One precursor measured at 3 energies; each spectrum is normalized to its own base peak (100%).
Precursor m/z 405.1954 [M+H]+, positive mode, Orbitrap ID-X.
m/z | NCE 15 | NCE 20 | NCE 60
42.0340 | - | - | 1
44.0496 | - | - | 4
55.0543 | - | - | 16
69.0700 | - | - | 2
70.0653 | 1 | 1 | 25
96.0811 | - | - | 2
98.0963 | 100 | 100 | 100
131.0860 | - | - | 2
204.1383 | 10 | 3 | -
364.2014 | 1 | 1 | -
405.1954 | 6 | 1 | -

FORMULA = C20H28N4O3S
SMILES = c1cc(OC2CCN(C)CC2)ccc1CNS(=O)(=O)c1cn2c(n1)CCCC2
